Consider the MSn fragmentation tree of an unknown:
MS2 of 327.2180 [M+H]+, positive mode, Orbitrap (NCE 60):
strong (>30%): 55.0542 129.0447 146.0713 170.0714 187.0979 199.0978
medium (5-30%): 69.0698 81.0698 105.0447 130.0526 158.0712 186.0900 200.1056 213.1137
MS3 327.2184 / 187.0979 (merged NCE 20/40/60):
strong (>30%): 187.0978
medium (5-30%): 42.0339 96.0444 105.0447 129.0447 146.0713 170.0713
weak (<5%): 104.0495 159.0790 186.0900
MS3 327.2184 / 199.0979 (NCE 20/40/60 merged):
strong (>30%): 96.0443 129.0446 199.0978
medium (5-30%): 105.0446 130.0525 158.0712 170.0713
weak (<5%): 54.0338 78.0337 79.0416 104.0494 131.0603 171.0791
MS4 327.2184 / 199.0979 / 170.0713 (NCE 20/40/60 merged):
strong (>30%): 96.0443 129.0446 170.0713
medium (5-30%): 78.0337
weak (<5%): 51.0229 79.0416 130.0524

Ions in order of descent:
C19H27N4O+, minus C9H16O gives C10H11N4+
C19H27N4O+, minus C8H16O gives C11H11N4+, minus CH3N gives C10H8N3+
Suggest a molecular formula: C19H26N4O
Structure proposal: Cc1nc(NCCC2CC(C)OC(C)C2)cc(-c2ccccn2)n1
